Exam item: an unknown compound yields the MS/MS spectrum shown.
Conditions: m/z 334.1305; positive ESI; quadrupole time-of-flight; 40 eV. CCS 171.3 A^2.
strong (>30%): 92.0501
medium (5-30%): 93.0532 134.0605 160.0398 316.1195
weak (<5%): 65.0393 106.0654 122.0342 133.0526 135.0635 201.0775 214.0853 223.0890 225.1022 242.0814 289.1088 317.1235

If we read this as [M+H]+, the neutral should be 334.1305 - 1.0073 = 333.1232 Da.
Filtering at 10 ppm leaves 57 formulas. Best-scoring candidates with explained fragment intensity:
C15H16FN5O3 -1.5 ppm, 99%
C9H17FN9O2P +1.6 ppm, 100%
C18H15N5O2 +1.9 ppm, 99%
C16H20N3O3P -3.0 ppm, 99%
C17H19NO6 +6.0 ppm, 99%
Coverage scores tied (C18H15N5O2, C9H17FN9O2P); formula set to C18H15N5O2 (+1.9 ppm, RDBE 14).
Fragment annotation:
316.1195 C18H14N5O+, loss of water (H2O)
201.0775 C10H9N4O+, loss of C8H7NO
160.0398 C9H6NO2+, loss of C9H10N4
134.0605 C8H8NO+, loss of C10H8N4O
92.0501 C6H6N+, loss of C12H10N4O2
Substructure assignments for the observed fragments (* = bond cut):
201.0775 *C(=O)Nc1ccn(Cc2cccnc2)n1
160.0398 *C(=O)c1cc2nc(C)ccc2o1
134.0605 *c1cc2nc(C)ccc2o1
92.0501 *Cc1cccnc1
What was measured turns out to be Cc1ccc2oc(C(=O)Nc3ccn(Cc4cccnc4)n3)cc2n1, i.e. C18H15N5O2.
